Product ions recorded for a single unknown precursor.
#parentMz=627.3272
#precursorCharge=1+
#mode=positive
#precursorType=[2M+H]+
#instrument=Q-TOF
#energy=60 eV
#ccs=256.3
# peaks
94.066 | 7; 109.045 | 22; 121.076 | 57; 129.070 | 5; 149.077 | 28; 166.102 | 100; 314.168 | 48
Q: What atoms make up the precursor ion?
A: C36H41F2N6O2+
Q: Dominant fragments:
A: 166.102 C10H13FN+, 149.077 C10H10F+, 121.076 C7H9N2+
Q: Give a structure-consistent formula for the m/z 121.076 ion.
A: C7H9N2+
Q: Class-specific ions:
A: 109.045 = fluorobenzyl
Q: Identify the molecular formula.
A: C18H20FN3O
Q: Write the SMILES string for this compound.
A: O=C(C1CCc2[nH]ncc2C1)N1CC(Cc2ccccc2F)C1
